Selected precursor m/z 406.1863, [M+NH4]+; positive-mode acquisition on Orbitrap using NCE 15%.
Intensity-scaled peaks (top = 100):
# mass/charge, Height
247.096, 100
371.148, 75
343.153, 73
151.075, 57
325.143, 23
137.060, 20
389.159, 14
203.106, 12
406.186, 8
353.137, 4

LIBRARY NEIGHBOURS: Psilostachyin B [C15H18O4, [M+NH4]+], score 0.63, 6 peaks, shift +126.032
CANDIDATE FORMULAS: C21H24O7 (+0.7 ppm), C15H17FN10O2 (+1.2 ppm), C14H27ClF2N4O2S (+3.5 ppm), C16H33ClO4S2 (+4.1 ppm), C15H20N10OS (-4.5 ppm); 59 CHNOPSFCl formulas within 5 ppm
FORMULA: C21H24O7
PRECURSOR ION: C21H28NO7+
CLASS: Lignans, neolignans and related compounds / Furanoid lignans
NP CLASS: Shikimates and Phenylpropanoids; Lignans; Dibenzylbutyrolactone lignans
GROUPS: lactone, phenol, alcohol, methoxy, benzene ring
SMILES: COc1cc(CC2(O)C(=O)OCC2Cc2ccc(OC)c(OC)c2)ccc1O
NAME: Trachelogenin
